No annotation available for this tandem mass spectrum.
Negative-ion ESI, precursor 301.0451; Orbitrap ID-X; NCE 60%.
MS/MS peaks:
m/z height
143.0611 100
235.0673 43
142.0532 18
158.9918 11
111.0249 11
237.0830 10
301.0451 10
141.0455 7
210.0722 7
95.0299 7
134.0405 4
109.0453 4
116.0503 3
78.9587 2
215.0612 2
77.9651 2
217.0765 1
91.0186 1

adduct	[M-H]-
formula	C15H11FN2O2S
smiles	c1cccc2cc(NS(=O)(=O)c3ccc(F)cc3)cnc12
name	4-FLUORO-N-(QUINOLIN-3-YL)BENZENESULFONAMIDE
